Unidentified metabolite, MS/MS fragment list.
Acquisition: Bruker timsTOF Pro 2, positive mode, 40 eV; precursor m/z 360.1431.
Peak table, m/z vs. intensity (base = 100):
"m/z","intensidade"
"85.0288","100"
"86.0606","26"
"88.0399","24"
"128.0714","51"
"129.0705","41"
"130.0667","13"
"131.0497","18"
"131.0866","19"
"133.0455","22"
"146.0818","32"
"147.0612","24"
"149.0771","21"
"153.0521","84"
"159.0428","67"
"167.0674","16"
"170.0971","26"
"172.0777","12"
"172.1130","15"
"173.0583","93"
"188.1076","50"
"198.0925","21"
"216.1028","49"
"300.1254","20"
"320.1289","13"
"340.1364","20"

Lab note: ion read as [M+H]+, so M = 360.1431 - 1.0073 = 359.1358 Da.
Formula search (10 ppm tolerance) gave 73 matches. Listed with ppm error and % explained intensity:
C13H22N5O5P -0.1 ppm, 86%
C12H18FN7O5 +1.3 ppm, 88%
C17H20F3NO4 +3.8 ppm, 94%
C15H17N7O4 +4.5 ppm, 89%
With C17H20F3NO4, the peak at m/z 340.1364 becomes C17H20F2NO4+; with C15H17N7O4 it stays unassigned.
Preferred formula C17H20F3NO4 -- +3.8 ppm, RDBE 7, strongest fragment support.
Observed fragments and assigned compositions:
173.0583 C9H8F3+, loss of C8H13NO4
159.0428 C8H6F3+, loss of C9H15NO4
146.0818 C6H12NO3+, loss of C11H9F3O
128.0714 C6H10NO2+, loss of C11H11F3O2
88.0399 C3H6NO2+, loss of C14H15F3O2
86.0606 C4H8NO+, loss of C13H13F3O3
85.0288 C4H5O2+, loss of C13H16F3NO2
Fragment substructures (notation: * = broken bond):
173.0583 *C(C)c1ccccc1C(F)(F)F
159.0428 *C(*)c1ccccc1C(F)(F)F
146.0818 *N1CCOC(CC(=O)O)C1
86.0606 *C1CN(*)CCO1
Our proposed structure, CC(CC(=O)N1CCOC(CC(=O)O)C1)c1ccccc1C(F)(F)F, matches the formula C17H20F3NO4.
